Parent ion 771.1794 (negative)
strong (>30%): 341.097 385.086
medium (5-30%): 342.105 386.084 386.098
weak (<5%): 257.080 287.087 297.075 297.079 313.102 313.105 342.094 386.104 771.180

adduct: [2M-H]-
neutral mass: 386.0936
formula: C19H18N2O5S
fragments: 341.097 C18H17N2O3S-
smiles: COc1ccc(CNC(=O)c2ccc3c(c2)NC(=O)C(C)S3)cc1C(=O)O
name: 2-methoxy-5-{[(2-methyl-3-oxo-3,4-dihydro-2H-1,4-benzothiazin-6-yl)formamido]methyl}benzoic acid
instrument: Bruker timsTOF Pro 2
collision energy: stepped 20/40/60 eV
ccs: 272.2
